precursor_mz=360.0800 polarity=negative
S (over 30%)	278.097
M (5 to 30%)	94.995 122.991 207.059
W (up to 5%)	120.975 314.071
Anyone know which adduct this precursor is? [M+HCOO]-. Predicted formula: C13H18ClN3O2S. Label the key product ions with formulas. 278.097 C13H16N3O2S-, 122.991 C6H3OS-, 94.995 C5H3S-. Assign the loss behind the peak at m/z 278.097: CH3ClO2. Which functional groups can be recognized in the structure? amide, urea, piperazine, thiophene, aryl chloride. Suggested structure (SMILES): CCNC(=O)N1CCN(C(=O)Cc2ccc(Cl)s2)CC1. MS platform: Bruker timsTOF Pro 2. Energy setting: stepped 20/40/60 eV. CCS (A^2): 194.5.
